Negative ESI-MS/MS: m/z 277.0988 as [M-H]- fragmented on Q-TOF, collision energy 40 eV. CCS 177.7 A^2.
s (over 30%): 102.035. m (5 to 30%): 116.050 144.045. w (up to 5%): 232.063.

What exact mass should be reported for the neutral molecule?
278.1055
Parent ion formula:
C17H13N2O2-
Determine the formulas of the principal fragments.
144.045 C9H6NO-, 116.050 C8H6N-, 102.035 C7H4N-
Any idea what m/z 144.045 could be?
C9H6NO-
What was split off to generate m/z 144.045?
C8H7NO
Molecular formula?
C17H14N2O2
Double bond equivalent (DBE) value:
12
Substructure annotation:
amide; nitrile; benzene ring
Tentative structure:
N#Cc1ccc(C(=O)NC2(c3ccccc3)COC2)cc1
